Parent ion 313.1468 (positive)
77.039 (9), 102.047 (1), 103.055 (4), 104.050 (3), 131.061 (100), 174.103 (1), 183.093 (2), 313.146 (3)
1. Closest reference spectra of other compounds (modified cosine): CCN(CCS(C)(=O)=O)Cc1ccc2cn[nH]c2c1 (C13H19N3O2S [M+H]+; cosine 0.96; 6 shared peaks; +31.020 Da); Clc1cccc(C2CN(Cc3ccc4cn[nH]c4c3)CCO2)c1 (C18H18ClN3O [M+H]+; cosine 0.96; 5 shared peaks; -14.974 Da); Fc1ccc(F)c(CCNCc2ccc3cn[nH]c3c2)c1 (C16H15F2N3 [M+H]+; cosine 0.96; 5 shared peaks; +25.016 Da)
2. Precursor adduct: [M+H]+
3. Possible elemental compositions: C17H17FN4O (+2.8 ppm), C17H25FS2 (+4.3 ppm), C10H14F2N10 (+7.8 ppm); 35 CHNOPSFCl formulas within 10 ppm
4. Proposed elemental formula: C17H17FN4O
5. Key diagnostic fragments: 77.039 = phenyl
6. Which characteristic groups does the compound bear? amide, tertiary amine, benzene ring, pyrazole, aryl fluoride
7. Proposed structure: CN(CC(=O)Nc1cccc(F)c1)Cc1ccc2cn[nH]c2c1
8. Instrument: Bruker timsTOF Pro 2
9. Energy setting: 20/40/60 eV combined
10. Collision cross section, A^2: 176.1
